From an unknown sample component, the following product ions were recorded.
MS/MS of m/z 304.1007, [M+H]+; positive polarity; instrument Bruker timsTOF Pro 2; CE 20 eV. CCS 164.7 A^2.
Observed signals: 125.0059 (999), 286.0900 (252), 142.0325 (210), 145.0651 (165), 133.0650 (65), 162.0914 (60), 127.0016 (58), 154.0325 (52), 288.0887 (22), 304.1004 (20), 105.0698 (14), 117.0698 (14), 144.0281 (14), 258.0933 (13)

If [M+H]+ is correct, the neutral compound is 304.1007 - 1.0073 = 303.0934 Da.
At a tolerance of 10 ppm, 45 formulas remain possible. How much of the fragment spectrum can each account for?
C16H17NO3S +1.7 ppm, 94%
C13H18FNO4S -2.1 ppm, 86%
C11H18ClN5OS +4.5 ppm, 94%
C10H18N5O2PS +5.1 ppm, 94%
Coverage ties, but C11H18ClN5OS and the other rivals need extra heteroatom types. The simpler C16H17NO3S is right (+1.7 ppm; RDBE 9).
Identify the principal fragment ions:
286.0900 C16H16NO2S+, loss of water (H2O)
162.0914 C10H12NO+, loss of C6H6O2S
154.0325 C7H8NOS+, loss of C9H10O2
145.0651 C10H9O+, loss of C6H9NO2S
142.0325 C6H8NOS+, loss of C10H10O2
133.0650 C9H9O+, loss of C7H9NO2S
125.0059 C6H5OS+, loss of C10H13NO2
Substructures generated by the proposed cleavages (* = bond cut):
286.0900 *C(=O)C(CNC(=O)c1sccc1C)Cc1ccccc1
154.0325 *CNC(=O)c1sccc1C
145.0651 *CC(Cc1ccccc1)C(*)=O
142.0325 *NC(=O)c1sccc1C
Identity: 2-benzyl-3-[(3-methylthiophen-2-yl)formamido]propanoic acid, C16H17NO3S, structure Cc1ccsc1C(=O)NCC(Cc1ccccc1)C(=O)O.
